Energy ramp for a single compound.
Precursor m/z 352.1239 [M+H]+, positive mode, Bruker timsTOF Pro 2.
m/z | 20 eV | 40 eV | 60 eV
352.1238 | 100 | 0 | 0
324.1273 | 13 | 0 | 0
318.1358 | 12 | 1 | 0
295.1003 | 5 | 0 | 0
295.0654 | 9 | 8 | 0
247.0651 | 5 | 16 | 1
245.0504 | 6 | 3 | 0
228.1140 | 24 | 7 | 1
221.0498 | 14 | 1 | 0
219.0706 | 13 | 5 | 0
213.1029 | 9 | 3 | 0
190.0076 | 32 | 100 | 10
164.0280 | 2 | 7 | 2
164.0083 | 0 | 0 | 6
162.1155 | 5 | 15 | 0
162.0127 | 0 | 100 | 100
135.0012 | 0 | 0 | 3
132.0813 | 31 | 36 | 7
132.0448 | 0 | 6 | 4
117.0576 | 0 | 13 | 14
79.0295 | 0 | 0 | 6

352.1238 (C18H18N5OS+) rules the low-energy spectrum, and 162.0127 (C7H4N3S+) rules the high-energy one.
1. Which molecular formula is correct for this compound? C18H17N5OS
2. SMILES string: CN1CCN(C(=O)c2cnc(-c3ncccn3)s2)c2ccccc2C1
3. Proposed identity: 4-methyl-1-[2-(pyrimidin-2-yl)-1,3-thiazole-5-carbonyl]-2,3,4,5-tetrahydro-1H-1,4-benzodiazepine
